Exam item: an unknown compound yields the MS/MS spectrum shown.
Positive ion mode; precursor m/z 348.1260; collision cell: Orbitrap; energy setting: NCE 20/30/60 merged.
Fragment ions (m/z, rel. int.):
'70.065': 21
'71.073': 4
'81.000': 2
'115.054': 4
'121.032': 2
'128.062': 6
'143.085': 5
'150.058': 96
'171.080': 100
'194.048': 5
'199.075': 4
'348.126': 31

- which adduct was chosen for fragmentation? [M+H]+
- Formula: C18H21NO4S
- Deduced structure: C1CC(S(C)(=O)=O)CN1C(=O)Cc1coc2cc3c(cc12)CCC3
